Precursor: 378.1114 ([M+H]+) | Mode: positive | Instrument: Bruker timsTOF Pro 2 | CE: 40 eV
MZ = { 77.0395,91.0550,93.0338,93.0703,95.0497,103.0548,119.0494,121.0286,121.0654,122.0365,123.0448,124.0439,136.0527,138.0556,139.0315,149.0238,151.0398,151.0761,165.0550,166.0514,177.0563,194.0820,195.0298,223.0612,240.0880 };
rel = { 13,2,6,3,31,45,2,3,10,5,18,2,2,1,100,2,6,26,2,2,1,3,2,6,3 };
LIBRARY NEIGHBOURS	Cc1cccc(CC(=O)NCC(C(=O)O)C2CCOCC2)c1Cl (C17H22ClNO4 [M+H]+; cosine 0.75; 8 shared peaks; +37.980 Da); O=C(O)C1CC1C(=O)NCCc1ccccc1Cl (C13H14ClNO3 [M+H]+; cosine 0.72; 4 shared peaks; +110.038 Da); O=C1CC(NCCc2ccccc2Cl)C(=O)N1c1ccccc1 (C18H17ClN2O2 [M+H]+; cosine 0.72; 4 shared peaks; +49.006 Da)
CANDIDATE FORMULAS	C11H18F3N3O8 (-1.3 ppm), C19H20ClNO5 (+3.0 ppm), C20H21ClFNOS (+6.6 ppm), C9H19F3N7O2PS (+8.1 ppm); 123 CHNOPSFCl formulas within 10 ppm
FORMULA	C19H20ClNO5
RDBE	10
SMILES	CCOc1cc(C(=O)NC(C)c2cccc(Cl)c2)ccc1OCC(=O)O
